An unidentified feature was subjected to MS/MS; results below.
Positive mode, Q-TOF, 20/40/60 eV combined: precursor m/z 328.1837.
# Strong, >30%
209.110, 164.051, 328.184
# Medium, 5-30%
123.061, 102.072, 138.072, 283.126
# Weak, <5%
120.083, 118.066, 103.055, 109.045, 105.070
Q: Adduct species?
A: [M+H]+
Q: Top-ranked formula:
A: C16H23F2N3O2
Q: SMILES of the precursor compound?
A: c1(CNC(=O)N2CC(F)CC2CO)ccc(F)c(CN(C)C)c1
